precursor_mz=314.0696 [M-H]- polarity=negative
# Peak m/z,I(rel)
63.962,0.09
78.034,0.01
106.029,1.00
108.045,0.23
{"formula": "C13H17NO6S", "fragments": "108.045 C6H6NO-, 106.029 C6H4NO-, 63.962 O2S-", "rdbe": "6", "smiles": "O=C(O)c1ccc(NS(=O)(=O)CC2CCCCO2)c(O)c1", "instrument": "Bruker timsTOF Pro 2", "collision_energy": "60 eV", "ccs": "181.6"}
